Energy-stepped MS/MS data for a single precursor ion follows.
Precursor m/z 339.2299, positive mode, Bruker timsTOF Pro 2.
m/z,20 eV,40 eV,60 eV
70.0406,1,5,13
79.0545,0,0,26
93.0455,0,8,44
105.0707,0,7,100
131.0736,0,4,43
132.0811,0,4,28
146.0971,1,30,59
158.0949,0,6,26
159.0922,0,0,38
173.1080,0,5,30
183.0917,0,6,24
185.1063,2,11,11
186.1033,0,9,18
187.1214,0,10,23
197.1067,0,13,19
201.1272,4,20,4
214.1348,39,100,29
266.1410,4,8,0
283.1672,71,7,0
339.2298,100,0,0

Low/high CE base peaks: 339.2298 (C19H27N6+) / 105.0707 (C8H9+).
Q: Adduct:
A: [M+H]+
Q: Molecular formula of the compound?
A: C19H26N6
Q: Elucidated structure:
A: Cc1ccc(C)c(-n2ncc(NCc3ncnn3C(C)(C)C)c2C)c1
